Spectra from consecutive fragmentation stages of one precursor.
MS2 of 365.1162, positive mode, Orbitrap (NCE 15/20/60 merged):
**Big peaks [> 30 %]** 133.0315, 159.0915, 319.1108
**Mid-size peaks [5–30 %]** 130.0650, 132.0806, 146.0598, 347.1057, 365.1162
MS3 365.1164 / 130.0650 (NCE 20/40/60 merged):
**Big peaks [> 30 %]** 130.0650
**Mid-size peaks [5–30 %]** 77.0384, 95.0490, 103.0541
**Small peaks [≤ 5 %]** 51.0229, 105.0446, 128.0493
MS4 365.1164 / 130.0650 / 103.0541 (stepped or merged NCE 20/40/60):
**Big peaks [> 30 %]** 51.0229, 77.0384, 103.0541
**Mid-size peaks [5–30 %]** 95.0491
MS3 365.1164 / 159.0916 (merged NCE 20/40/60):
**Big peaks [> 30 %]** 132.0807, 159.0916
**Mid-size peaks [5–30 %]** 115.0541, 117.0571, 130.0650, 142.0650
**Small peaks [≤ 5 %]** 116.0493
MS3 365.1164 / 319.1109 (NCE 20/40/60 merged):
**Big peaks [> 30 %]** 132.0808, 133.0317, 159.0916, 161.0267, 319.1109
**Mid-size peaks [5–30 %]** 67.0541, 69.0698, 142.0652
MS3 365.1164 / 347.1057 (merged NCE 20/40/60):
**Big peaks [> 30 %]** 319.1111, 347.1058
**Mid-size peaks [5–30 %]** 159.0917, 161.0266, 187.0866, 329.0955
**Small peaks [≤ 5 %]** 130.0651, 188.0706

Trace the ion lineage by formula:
C17H21N2O5S+, minus C8H13NO5S gives C9H8N+, minus CHN gives C8H7+
C17H21N2O5S+, minus C7H10O5S gives C10H11N2+
C17H21N2O5S+, minus CH2O2 gives C16H19N2O3S+
C17H21N2O5S+, minus H2O gives C17H19N2O4S+
- Name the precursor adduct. [M+H]+
- Give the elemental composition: C17H20N2O5S
- Annotated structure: O=C(CC1CCS(=O)(=O)C1)NC(Cc1c[nH]c2ccccc12)C(=O)O
